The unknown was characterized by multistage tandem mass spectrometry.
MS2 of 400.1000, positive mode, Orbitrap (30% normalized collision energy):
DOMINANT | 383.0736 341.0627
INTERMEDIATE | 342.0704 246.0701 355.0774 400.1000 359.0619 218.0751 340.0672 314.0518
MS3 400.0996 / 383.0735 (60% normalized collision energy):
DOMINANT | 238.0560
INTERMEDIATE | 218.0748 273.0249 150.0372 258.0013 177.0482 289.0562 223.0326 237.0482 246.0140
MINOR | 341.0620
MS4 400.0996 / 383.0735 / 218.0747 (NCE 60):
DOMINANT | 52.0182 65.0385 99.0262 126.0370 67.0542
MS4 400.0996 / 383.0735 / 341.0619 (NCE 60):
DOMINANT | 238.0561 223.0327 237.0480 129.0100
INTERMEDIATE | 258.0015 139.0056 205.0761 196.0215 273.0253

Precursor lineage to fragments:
C19H19ClN5OS+, minus H3N gives C19H16ClN4OS+, minus C8H4ClNO gives C11H12N3S+
C19H19ClN5OS+, minus H3N gives C19H16ClN4OS+, minus C2H2O gives C17H14ClN4S+
Question: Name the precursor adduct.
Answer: [M+H]+
Question: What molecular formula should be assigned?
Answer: C19H18ClN5OS
Question: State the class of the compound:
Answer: Organoheterocyclic compounds > Thienodiazepines
Question: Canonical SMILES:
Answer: Cc1sc2c(c1C)C(c1ccc(Cl)cc1)=NC(CC(N)=O)c1nnc(C)n1-2
